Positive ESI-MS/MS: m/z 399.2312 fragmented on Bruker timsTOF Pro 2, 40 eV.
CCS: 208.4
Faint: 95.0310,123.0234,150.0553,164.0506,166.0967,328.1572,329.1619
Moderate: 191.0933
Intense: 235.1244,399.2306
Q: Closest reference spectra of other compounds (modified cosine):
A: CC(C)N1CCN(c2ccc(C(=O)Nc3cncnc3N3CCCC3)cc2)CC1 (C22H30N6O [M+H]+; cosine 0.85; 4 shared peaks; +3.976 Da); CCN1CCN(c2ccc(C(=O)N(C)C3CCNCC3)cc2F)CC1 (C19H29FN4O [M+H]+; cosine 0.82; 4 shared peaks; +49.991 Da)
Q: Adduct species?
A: [M+H]+
Q: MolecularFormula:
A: C21H27FN6O
Q: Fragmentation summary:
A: 235.1244 C13H16FN2O+, 191.0933 C9H11N4O+
Q: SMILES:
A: CCN1CCN(c2ccc(C(=O)Nc3cncnc3N3CCCC3)cc2F)CC1
